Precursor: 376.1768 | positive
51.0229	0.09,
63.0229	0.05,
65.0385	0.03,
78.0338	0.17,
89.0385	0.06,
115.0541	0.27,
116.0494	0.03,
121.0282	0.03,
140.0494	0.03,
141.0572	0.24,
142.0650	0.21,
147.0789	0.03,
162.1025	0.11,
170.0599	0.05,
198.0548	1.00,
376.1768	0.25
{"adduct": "[M+H]+", "candidate_formulas": "C21H21N5O2 (0.0 ppm), C12H23FN9O2P (-0.3 ppm), C15H32Cl2FN3S (+4.6 ppm); 37 CHNOPSFCl formulas within 5 ppm", "formula": "C21H21N5O2", "fragments": "198.0548 C12H8NO2+, 162.1025 C9H12N3+, 142.0650 C10H8N+, 141.0572 C10H7N+, 78.0338 C5H4N+", "groups": "amide; benzene ring; pyridine; piperidine; pyrimidine", "smiles": "Nc1nccc(C2CCCN(C(=O)c3ccc(Oc4cccnc4)cc3)C2)n1", "instrument": "Orbitrap ID-X, MSn scans merged into one pseudo-MS2", "collision_energy": "merged NCE 20/30/40/60"}
